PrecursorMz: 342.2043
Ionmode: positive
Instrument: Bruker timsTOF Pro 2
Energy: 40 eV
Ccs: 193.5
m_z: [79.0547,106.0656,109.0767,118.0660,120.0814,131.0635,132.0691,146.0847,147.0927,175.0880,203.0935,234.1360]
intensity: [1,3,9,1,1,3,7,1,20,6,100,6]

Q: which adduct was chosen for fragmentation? [M+H]+
How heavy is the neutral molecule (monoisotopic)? 341.1964
Precursor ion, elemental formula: C17H24N7O+
Which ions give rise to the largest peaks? 234.1360 C11H16N5O+; 203.0935 C10H11N4O+; 109.0767 C6H9N2+
Propose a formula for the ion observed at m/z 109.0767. C6H9N2+
Seeing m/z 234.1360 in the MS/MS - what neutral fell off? C6H8N2
Neutral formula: C17H23N7O
rdbe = 10
Which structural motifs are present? amide, pyrazole
Annotation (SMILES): Cc1nn(C)c(C)c1-c1cc(C(=O)N(C)C(C)c2cnn(C)c2)[nH]n1
What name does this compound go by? N,1',3',5'-tetramethyl-N-[1-(1-methyl-1H-pyrazol-4-yl)ethyl]-1H,1'H-[3,4'-bipyrazole]-5-carboxamide
